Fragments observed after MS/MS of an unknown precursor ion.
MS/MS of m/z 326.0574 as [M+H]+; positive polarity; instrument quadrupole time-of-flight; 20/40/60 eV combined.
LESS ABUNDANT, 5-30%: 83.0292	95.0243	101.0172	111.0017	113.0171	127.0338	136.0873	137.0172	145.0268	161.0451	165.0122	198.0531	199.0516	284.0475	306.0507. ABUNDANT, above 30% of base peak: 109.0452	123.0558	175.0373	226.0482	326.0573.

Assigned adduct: [M+H]+. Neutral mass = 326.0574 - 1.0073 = 325.0501 Da.
formula_candidates=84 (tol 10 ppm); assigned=C14H10F3N3OS; error=+1.4 ppm; rdbe=10
Main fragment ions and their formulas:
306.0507 C14H10F2N3OS+, loss of hydrogen fluoride (FH)
165.0122 C7H5N2OS+, loss of C7H6F3N
145.0268 C7H4F3+, loss of C7H7N3OS
137.0172 C6H5N2S+, loss of C8H6F3NO
109.0452 C7H6F+, loss of C7H5F2N3OS
Substructures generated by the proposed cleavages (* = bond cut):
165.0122 *Cc1cc(=O)n2ccsc2n1
145.0268 *c1ccc(C(F)(F)F)cc1
The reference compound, O=c1cc(CNc2ccc(C(F)(F)F)cc2)nc2sccn12, has the formula C14H10F3N3OS.
